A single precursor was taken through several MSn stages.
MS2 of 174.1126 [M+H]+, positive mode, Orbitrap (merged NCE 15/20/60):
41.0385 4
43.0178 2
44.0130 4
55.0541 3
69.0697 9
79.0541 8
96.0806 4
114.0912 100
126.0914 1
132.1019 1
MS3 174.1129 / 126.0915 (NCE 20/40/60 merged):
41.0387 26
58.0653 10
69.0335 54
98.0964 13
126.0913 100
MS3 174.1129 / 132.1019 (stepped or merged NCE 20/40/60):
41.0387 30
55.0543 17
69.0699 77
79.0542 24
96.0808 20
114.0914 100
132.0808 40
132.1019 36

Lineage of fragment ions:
C8H16NO3+, minus CH4O2 gives C7H12NO+
C8H16NO3+, minus C2H2O gives C6H14NO2+
Which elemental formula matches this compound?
C8H15NO3
Which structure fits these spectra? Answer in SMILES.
CC(=O)NCCCCCC(=O)O
Annotated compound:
6-Acetamidohexanoic acid
